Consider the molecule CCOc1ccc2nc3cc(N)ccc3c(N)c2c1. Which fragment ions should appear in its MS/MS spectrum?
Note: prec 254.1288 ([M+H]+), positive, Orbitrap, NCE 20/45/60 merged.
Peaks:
254.1283: 1000 "C15H16N3O+",
226.0972: 649 "C13H12N3O+",
197.0944: 609 "C12H11N3+",
225.0895: 138 "C13H11N3O+",
198.1023: 95 "C12H12N3+",
196.0868: 59 "C12H10N3+",
181.0759: 48 "C12H9N2+",
209.0708: 43 "C13H9N2O+",
171.0915: 33,
182.0836: 22 "C12H10N2+"
